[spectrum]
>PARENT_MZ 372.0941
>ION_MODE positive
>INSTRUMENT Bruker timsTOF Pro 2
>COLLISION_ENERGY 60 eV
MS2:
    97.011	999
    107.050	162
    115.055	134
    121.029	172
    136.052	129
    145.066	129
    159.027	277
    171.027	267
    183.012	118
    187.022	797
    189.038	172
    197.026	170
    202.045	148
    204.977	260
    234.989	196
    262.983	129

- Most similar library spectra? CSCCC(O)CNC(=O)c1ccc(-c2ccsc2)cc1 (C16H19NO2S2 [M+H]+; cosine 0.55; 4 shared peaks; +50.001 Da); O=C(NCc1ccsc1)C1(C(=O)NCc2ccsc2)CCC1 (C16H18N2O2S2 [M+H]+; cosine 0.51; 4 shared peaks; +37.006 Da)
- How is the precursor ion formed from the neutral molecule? [M+H]+
- Molecular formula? C16H21NO5S2
- Anyone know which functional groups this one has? methoxy, sulfonamide, benzene ring, thiophene
- Enter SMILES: COCCN(Cc1cccs1)S(=O)(=O)c1ccc(OC)c(OC)c1
- Proposed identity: 3,4-dimethoxy-N-(2-methoxyethyl)-N-[(thiophen-2-yl)methyl]benzene-1-sulfonamide
